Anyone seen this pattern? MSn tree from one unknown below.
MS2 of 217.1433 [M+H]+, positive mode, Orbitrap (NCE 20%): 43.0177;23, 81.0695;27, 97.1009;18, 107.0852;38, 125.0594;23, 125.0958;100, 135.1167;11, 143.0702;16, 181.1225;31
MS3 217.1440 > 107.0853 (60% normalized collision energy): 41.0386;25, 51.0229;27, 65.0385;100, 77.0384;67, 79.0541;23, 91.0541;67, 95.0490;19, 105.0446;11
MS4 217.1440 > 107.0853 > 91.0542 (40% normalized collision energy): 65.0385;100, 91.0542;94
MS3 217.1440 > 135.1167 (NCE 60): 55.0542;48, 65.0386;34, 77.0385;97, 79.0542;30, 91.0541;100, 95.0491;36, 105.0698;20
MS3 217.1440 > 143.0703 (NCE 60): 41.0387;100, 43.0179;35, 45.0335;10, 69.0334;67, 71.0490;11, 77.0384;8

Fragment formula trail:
C11H21O4+ -(C3H10O4)-> C8H11+ -(CH4)-> C7H7+
C11H21O4+ -(CH6O4)-> C10H15+
C11H21O4+ -(C4H10O)-> C7H11O3+
Q: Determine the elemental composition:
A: C11H20O4
Q: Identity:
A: Homononactinic acid
Q: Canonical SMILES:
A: CCC(O)CC1CCC(C(C)C(=O)O)O1
